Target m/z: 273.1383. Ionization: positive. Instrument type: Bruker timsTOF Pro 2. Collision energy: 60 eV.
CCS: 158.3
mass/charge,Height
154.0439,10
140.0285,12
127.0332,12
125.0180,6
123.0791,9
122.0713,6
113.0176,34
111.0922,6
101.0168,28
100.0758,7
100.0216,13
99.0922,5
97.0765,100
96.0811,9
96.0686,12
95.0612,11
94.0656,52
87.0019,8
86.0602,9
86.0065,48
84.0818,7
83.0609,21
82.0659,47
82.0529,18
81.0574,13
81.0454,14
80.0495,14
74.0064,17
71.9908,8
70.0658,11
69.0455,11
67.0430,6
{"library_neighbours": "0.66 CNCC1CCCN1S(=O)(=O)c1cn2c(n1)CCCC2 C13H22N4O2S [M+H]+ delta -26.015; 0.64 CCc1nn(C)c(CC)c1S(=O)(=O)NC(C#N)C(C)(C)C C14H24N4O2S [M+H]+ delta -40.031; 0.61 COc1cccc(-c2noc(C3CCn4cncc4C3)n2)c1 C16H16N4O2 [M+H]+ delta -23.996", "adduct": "[M+H]+", "formula": "C11H20N4O2S", "smiles": "COCCc1nsc(N2CCN(C)C(CO)C2)n1"}
